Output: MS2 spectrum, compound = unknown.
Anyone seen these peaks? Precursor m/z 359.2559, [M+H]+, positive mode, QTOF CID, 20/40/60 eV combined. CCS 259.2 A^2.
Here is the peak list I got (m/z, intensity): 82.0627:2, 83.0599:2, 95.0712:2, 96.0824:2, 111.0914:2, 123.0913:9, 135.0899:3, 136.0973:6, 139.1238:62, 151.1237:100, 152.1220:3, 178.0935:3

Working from [M+H]+: M = 359.2559 - 1.0073 = 358.2486 Da.
Accurate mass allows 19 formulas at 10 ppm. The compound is C19H30N6O (+1.4 ppm, 8 rings plus double bonds).
Assign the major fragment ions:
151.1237 C9H15N2+, loss of C10H16N4O
139.1238 C8H15N2+, loss of C11H16N4O
136.0973 C8H12N2+, loss of C11H19N4O
123.0913 C7H11N2+, loss of C12H20N4O
Annotated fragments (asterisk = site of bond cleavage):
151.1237 *Cc1c(CC)nn(C)c1CC
139.1238 *c1c(CC)nn(C)c1CC
136.0973 *c1c(CC)nn(C)c1CC
Confirmed: CCc1nn(C)c(CC)c1CNCC1CC(=O)N(C)C1c1cnn(C)c1 (C19H30N6O).
